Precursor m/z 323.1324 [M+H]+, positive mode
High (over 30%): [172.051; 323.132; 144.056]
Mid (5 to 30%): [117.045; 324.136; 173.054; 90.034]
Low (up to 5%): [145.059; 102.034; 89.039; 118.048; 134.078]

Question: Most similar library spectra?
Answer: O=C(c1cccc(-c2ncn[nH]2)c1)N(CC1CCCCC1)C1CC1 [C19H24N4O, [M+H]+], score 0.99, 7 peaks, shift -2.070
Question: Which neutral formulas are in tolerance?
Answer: C14H23FO5S (+0.3 ppm), C10H22N6O2S2 (+1.7 ppm), C15H16F2N4O2 (+3.1 ppm), C11H21F3O7 (+3.7 ppm), C14H20F2O6 (+7.2 ppm); 49 CHNOPSFCl formulas within 10 ppm
Question: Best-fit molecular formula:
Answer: C15H16F2N4O2
Question: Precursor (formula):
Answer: C15H17F2N4O2+
Question: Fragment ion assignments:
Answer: 144.056 C8H6N3+, 90.034 C6H4N+
Question: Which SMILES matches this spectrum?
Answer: C1(O)(C(F)F)CCN(C(=O)c2cccc(-c3ncn[nH]3)c2)CC1
Question: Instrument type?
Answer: Bruker timsTOF Pro 2
Question: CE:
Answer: stepped 20/40/60 eV
Question: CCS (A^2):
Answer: 174.3
